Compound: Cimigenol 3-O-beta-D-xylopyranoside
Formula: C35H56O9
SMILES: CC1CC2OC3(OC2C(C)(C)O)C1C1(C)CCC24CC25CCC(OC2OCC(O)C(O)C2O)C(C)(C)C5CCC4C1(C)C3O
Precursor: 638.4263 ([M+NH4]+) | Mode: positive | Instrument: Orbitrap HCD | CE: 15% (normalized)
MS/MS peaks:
122.081	11
435.326	20
453.337	81
620.417	100
638.426	11
